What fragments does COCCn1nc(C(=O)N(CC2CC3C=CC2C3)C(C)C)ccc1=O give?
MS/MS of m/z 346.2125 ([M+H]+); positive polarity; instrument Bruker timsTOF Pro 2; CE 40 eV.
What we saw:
77.040 11.1; 79.055 43.3;
84.045 2.9; 91.055 5.6;
105.071 2.5; 107.087 8.1;
123.056 6.9; 151.051 17.9;
166.062 14.6; 181.061 19.2;
206.093 100.0; 208.109 20.1;
248.140 32.5; 272.141 13.1
CCS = 186.6
